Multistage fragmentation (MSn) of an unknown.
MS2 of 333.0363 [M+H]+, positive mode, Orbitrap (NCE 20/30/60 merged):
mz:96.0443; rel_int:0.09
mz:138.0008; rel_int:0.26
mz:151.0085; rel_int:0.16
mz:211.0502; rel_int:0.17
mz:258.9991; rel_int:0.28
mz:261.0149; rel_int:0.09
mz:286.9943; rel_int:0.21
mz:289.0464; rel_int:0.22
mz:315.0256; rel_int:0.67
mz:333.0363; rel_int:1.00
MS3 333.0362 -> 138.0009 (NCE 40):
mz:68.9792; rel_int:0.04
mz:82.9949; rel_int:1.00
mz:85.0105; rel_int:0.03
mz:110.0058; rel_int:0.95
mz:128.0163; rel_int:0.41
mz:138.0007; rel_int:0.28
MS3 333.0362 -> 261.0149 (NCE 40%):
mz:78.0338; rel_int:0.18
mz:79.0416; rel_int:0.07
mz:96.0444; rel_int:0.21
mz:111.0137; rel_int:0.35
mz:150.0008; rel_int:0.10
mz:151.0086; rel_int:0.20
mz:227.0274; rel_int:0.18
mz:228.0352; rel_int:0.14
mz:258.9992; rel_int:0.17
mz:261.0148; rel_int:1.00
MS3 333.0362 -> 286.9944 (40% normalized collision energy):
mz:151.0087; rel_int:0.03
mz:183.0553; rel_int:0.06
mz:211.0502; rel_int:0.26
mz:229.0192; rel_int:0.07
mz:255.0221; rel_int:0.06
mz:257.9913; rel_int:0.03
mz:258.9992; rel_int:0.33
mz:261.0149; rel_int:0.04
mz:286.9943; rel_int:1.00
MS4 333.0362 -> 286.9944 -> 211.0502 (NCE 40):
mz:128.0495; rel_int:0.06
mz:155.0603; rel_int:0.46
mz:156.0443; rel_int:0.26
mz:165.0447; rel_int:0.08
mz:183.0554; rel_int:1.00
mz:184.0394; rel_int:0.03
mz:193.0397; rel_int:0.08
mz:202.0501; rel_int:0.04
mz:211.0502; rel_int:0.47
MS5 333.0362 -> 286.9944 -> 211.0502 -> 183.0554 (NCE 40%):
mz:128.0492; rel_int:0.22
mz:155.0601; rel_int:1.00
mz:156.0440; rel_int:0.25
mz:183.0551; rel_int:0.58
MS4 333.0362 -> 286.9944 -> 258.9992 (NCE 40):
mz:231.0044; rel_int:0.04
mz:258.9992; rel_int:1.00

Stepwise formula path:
C15H13N2O3S2+ -(C9H9NO2S)-> C6H4NOS+
C15H13N2O3S2+ -(C3H4O2)-> C12H9N2OS2+
C15H13N2O3S2+ -(C2H6O)-> C13H7N2O2S2+ -(CO)-> C12H7N2OS2+
1. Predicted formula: C15H12N2O3S2
2. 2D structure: CCOc1ccc2nc(Sc3ncccc3C(=O)O)sc2c1
